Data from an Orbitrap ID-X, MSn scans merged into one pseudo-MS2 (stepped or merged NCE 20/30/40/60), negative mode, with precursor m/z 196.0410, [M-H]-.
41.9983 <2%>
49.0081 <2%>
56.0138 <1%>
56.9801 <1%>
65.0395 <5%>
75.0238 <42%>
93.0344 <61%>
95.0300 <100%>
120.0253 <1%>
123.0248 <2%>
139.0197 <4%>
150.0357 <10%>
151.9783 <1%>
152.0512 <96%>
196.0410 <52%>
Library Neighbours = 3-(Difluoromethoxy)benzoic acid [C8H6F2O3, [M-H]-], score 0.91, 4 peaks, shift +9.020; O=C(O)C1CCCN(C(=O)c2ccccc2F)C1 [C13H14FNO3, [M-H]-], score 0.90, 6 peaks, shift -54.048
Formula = C9H8FNO3
Precursor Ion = C9H7FNO3-
Fragments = 152.0512 C8H7FNO-; 150.0357 C8H5FNO-; 95.0300 C6H4F-; 75.0238 C6H3-
Smiles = O=C(O)CNC(=O)c1ccc(F)cc1
Name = p-Fluorohippuric acid
